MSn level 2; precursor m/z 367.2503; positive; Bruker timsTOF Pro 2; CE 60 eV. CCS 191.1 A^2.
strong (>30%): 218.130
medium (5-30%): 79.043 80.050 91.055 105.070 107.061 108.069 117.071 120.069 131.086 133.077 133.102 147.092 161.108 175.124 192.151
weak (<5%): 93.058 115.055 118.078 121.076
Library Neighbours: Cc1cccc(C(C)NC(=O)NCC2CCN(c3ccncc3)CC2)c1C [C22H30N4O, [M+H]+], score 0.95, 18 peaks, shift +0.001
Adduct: [M+H]+
Candidate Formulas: C21H35ClN2O (-2.1 ppm), C18H38O5S (-2.7 ppm), C22H30N4O (+2.9 ppm), C22H38S2 (+4.2 ppm), C15H27FN10 (+7.1 ppm); 26 CHNOPSFCl formulas within 10 ppm
Formula: C22H30N4O
Smiles: Cc1ccc(C(C)NC(=O)NCC2CCN(c3ccncc3)CC2)c(C)c1
